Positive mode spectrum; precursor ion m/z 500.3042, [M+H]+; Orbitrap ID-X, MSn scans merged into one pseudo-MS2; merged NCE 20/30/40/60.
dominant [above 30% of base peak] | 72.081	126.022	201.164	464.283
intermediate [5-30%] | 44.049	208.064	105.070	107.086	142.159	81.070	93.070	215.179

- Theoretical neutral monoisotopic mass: 499.2968
- Chemical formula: C26H45NO6S
- Fragment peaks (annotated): 464.283 C26H42NO4S+; 201.164 C15H21+; 126.022 C2H8NO3S+; 72.081 C4H10N+; 44.049 C2H6N+
- Detected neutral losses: H4O2 (two waters) to 464.283
- State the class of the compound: Steroids and steroid derivatives / Bile acids, alcohols and derivatives
- NP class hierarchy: Terpenoids; Steroids; Cholane steroids
- Which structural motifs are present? amide, alcohol, sulfonic acid, steroid-type tetracycle
- SMILES: CC(CCC(=O)NCCS(=O)(=O)O)C1CCC2C3C(O)CC4CC(O)CCC4(C)C3CCC12C
- Which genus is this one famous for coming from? Homo
